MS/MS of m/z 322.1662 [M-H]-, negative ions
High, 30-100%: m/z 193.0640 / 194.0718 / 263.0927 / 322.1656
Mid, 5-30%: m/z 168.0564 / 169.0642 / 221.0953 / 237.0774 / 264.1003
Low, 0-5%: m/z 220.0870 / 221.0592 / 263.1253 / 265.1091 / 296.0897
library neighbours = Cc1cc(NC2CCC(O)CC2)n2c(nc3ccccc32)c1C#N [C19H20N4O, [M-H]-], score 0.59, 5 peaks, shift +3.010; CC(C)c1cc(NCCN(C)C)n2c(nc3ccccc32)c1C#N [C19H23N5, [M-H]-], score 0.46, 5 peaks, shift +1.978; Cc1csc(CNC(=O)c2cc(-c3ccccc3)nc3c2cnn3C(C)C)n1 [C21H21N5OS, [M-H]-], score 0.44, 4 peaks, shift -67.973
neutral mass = 323.1746
candidate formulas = C10H22F5N5O (-3.0 ppm), C18H21N5O (-3.5 ppm), C10H23ClFN9 (-4.4 ppm); 12 CHNOPSFCl formulas within 5 ppm
formula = C18H21N5O
smiles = CC(CN(C)C)NC(=O)c1cccc2[nH]c(-c3ccncc3)nc12
instrument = Orbitrap ID-X
collision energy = NCE 45
